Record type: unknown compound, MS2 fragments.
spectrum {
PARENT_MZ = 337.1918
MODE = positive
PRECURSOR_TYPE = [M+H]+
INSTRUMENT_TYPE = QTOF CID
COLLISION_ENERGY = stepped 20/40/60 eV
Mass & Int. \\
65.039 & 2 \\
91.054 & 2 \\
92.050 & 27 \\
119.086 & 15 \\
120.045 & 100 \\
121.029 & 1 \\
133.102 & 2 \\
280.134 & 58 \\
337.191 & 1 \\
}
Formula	C21H24N2O2
Smiles	c1(C(=O)NC2CC2)ccc(NC(=O)CCc2ccc(C)cc2C)cc1
